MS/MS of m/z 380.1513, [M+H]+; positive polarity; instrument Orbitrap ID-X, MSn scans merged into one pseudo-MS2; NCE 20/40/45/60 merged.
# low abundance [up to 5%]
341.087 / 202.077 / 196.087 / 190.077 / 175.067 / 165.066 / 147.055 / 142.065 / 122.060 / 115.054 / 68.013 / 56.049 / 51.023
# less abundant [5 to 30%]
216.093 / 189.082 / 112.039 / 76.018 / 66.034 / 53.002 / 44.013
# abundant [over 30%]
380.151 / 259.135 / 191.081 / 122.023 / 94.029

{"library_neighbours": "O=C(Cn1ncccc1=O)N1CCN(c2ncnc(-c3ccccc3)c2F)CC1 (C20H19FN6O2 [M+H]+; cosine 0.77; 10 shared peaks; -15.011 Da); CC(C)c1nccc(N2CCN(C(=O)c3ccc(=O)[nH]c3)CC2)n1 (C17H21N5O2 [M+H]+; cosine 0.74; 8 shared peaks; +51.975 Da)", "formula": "C20H18FN5O2", "precursor_ion": "C20H19FN5O2+", "fragments": "259.135 C14H16FN4+, 216.093 C12H11FN3+, 191.081 C10H11N2O2+, 122.023 C6H4NO2+, 94.029 C5H4NO+, 76.018 C5H2N+, 53.002 C3HO+, 44.013 CH2NO+", "smiles": "O=C(c1cncc(O)c1)N1CCN(c2ncnc(-c3ccccc3)c2F)CC1"}
